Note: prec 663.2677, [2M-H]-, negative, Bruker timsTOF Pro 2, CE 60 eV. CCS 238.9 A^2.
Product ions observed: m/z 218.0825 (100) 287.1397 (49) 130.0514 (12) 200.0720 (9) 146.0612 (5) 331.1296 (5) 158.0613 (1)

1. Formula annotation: C17H20N2O5
2. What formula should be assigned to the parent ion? C34H39N4O10-
3. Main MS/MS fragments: 287.1397 C16H19N2O3-; 218.0825 C12H12NO3-; 200.0720 C12H10NO2-; 146.0612 C9H8NO-; 130.0514 C5H8NO3-
4. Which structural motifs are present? carboxylic acid; amide; lactam; benzene ring; morpholine
5. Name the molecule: 4-[4-(2-oxo-2,3-dihydro-1H-indol-5-yl)butanoyl]morpholine-3-carboxylic acid
6. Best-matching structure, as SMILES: O=C1Cc2cc(CCCC(=O)N3CCOCC3C(=O)O)ccc2N1
